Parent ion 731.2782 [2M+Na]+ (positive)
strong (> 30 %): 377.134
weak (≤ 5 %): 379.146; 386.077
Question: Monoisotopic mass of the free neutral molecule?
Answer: 354.1440
Question: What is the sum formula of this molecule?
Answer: C17H18N6O3
Question: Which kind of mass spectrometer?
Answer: Bruker timsTOF Pro 2
Question: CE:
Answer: 40 eV
Question: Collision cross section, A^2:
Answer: 262.1
